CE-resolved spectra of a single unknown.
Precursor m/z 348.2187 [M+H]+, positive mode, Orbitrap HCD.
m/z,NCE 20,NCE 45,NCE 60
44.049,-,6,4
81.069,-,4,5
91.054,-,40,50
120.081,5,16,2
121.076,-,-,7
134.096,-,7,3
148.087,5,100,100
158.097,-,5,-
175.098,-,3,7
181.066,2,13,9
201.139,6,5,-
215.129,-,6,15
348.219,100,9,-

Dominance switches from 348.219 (C21H26N5+) to 148.087 (C8H10N3+) across the collision energy range.
FRAGMENTS	215.129 C12H15N4+; 148.087 C8H10N3+; 120.081 C8H10N+; 91.054 C7H7+
FORMULA	C21H25N5
SMILES	Cc1cc(N2CC3CN(Cc4ccccc4)CC3C2)n2nc(C)cc2n1
